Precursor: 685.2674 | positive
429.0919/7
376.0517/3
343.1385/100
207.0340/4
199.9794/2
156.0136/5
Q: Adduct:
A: [2M+H]+
Q: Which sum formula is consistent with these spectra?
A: C15H17F3N4O2
Q: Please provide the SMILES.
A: Cn1ncc2c(OC)c(C(=O)N(CC3CC3)CC(F)(F)F)cnc21
Q: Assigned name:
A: N-(cyclopropylmethyl)-4-methoxy-1-methyl-N-(2,2,2-trifluoroethyl)-1H-pyrazolo[3,4-b]pyridine-5-carboxamide
Q: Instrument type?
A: Bruker timsTOF Pro 2
Q: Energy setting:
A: 20/40/60 eV combined
Q: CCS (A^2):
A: 235.8
